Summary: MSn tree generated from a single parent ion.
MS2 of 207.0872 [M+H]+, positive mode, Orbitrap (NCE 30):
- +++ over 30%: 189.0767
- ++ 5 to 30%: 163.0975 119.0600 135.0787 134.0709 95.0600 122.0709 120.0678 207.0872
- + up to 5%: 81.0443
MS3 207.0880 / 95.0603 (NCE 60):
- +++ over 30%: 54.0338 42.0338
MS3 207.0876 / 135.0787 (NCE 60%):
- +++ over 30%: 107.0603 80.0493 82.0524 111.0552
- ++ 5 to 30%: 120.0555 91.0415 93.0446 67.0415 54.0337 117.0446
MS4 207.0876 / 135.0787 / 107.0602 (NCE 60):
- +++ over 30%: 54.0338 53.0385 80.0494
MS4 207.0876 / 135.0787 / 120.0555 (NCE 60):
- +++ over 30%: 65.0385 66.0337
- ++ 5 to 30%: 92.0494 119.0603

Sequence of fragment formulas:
C9H11N4O2+, minus C4H4N2O2 gives C5H7N2+
formula	C9H10N4O2
smiles	Cc1nn(C)c(-n2cccn2)c1C(=O)O
